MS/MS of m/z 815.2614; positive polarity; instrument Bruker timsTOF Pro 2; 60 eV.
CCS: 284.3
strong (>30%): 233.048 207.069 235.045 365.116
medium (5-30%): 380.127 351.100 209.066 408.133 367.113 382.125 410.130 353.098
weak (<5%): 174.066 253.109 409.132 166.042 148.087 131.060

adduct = [2M+H]+
neutral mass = 407.1261
formula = C20H18ClN7O
fragments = 408.133 C20H19ClN7O+; 233.048 C12H10ClN2O+; 207.069 C11H12ClN2+
smiles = CCc1c(C(=O)Nc2cccc(-c3nnnn3C)c2)cnn1-c1cccc(Cl)c1
name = 1-(3-chlorophenyl)-5-ethyl-N-[3-(1-methyl-1H-1,2,3,4-tetrazol-5-yl)phenyl]-1H-pyrazole-4-carboxamide
